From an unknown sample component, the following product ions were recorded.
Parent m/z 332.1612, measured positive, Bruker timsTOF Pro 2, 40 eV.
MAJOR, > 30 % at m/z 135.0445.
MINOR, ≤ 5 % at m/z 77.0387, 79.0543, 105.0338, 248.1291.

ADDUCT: [M+H]+
NEUTRAL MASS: 331.1532
PRECURSOR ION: C17H22N3O4+
FRAGMENTS: 135.0445 C8H7O2+, 77.0387 C6H5+
FORMULA: C17H21N3O4
SMILES: C1Oc2cccc(CNC(c3nc(C)no3)C3CCOCC3)c2O1
